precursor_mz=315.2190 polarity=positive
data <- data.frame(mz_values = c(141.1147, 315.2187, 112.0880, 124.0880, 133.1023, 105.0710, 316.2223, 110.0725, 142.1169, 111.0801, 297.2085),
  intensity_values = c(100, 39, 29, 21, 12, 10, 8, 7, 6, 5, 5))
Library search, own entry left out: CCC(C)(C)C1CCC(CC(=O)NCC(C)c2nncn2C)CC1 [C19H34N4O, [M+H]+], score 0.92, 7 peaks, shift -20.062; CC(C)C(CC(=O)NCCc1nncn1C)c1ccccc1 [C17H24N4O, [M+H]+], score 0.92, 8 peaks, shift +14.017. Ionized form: [M+H]+. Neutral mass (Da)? 314.2107. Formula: C18H26N4O. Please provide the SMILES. CCc1ccc(C(C)CC(=O)NCC(C)c2nncn2C)cc1. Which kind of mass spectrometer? Bruker timsTOF Pro 2. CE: 20/40/60 eV combined. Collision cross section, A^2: 173.2.
